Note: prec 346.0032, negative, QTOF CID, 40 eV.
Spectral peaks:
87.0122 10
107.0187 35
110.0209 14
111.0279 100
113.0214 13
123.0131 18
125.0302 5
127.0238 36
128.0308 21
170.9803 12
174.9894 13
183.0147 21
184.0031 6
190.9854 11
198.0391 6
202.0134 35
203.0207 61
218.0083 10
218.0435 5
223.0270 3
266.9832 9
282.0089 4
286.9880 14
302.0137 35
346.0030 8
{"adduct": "[M-H]-", "formula": "C13H11F2NO4S2", "smiles": "CCc1ccc(S(=O)(=O)Nc2cc(C(=O)O)c(F)cc2F)s1"}
